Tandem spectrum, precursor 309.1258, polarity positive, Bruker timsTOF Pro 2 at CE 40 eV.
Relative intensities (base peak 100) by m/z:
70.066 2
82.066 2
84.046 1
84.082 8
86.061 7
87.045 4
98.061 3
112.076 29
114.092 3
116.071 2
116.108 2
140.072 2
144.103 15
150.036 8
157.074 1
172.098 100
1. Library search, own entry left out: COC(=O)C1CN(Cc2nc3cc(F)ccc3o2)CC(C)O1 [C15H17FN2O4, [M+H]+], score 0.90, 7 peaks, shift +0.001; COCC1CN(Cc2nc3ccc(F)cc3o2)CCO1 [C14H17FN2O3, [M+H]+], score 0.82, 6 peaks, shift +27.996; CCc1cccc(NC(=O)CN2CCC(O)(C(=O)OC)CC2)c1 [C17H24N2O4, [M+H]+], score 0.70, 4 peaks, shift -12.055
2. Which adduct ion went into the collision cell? [M+H]+
3. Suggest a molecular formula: C15H17FN2O4
4. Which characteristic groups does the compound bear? ester; methoxy; tertiary amine; benzene ring; morpholine; aryl fluoride
5. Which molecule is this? methyl (6R)-4-[(6-fluoro-1,3-benzoxazol-2-yl)methyl]-6-methylmorpholine-2-carboxylate
6. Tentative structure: COC(=O)C1CN(Cc2nc3ccc(F)cc3o2)CC(C)O1
